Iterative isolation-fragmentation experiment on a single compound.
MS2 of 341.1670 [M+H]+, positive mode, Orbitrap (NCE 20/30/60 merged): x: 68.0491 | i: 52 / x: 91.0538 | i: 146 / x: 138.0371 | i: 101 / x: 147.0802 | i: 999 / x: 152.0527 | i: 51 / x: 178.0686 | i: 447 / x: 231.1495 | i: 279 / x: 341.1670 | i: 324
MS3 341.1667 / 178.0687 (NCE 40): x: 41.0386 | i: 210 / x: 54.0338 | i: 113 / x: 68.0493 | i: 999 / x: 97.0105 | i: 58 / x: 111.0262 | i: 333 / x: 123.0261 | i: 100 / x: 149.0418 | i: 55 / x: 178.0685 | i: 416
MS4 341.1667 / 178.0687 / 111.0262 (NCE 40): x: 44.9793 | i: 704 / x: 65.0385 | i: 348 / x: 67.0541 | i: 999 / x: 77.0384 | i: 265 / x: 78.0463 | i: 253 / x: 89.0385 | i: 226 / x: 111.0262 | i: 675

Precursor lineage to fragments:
C20H25N2OS+, minus C10H13NO gives C10H12NS+, minus C4H5N gives C6H7S+
Predicted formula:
C20H24N2OS
SMILES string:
CCCc1ccc(C(=O)N2CC(N3CCc4sccc4C3)C2)cc1
